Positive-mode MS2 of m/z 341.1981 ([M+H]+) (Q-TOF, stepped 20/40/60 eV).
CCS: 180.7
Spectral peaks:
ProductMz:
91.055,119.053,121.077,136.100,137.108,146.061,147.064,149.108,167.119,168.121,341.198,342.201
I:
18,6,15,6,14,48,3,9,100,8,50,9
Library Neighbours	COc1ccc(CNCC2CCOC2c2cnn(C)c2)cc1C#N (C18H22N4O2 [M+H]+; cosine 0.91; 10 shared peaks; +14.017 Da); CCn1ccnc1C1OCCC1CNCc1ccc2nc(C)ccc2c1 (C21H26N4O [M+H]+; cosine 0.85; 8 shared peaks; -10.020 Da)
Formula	C19H24N4O2
Diagnostic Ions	91.055 = benzyl/tropylium
Rdbe	10
Groups	methoxy, secondary amine, nitrile, benzene ring, imidazole
Smiles	CCn1ccnc1C1OCCC1CNCc1ccc(OC)c(C#N)c1
